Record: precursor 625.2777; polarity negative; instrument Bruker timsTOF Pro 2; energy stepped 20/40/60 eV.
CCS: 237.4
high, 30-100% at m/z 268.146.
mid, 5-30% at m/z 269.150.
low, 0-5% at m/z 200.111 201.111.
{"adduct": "[2M-H]-", "neutral_mass": "313.1426", "formula": "C17H19N3O3", "smiles": "O=C(O)Cc1ccc(C(=O)NC2CCCC2n2ccnc2)cc1"}
